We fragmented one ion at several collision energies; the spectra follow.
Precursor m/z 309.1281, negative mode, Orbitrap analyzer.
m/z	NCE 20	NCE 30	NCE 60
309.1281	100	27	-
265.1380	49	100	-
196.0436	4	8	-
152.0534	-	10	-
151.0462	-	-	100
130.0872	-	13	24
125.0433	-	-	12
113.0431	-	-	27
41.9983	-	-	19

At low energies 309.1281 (C15H21N2O3S-) dominates the spectrum; 151.0462 (C8H9NS-) does so at high energies.
adduct	[M-H]-
fragments	265.1380 C14H21N2OS-; 151.0462 C8H9NS-; 125.0433 C7H9S-; 41.9983 CNO-
formula	C15H22N2O3S
smiles	C(=O)(O)c1c(NC(=O)CNCCCC)sc2c1CCCC2
